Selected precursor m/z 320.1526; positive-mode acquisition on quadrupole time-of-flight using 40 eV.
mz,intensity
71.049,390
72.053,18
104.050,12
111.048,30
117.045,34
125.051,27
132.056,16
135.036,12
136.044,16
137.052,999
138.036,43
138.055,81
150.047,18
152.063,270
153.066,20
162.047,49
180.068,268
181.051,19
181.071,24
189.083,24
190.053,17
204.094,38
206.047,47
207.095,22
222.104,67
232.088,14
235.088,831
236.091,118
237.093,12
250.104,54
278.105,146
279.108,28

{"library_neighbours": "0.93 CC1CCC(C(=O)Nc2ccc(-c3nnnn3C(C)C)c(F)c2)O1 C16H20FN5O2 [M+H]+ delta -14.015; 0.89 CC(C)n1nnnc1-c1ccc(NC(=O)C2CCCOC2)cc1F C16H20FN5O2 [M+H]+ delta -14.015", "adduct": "[M+H]+", "formula": "C15H18FN5O2", "fragments": "278.105 C12H13FN5O2+, 206.047 C8H5FN5O+, 180.068 C7H7FN5+, 138.036 C7H5FNO+, 71.049 C4H7O+", "smiles": "CC(C)n1nnnc1-c1ccc(NC(=O)C2CCCO2)cc1F"}
